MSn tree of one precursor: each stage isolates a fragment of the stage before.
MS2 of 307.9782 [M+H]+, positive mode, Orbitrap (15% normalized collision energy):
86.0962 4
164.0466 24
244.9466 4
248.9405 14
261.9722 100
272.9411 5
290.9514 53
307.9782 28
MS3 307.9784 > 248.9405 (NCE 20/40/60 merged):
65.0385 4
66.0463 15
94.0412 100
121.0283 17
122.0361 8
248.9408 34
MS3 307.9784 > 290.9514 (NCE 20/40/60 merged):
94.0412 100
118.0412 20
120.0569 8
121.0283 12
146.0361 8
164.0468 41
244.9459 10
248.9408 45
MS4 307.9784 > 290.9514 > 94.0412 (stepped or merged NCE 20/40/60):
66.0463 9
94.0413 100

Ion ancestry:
C9H11INO3+ -(C2H5NO)-> C7H6IO2+
C9H11INO3+ -(H3N)-> C9H8IO3+ -(C3H2IO2)-> C6H6O+
Formula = C9H10INO3
Np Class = Amino acids and Peptides / Small peptides / Aminoacids
Smiles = NC(Cc1ccc(O)c(I)c1)C(=O)O
Name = 3-Iodo-L-tyrosine
Main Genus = Homo
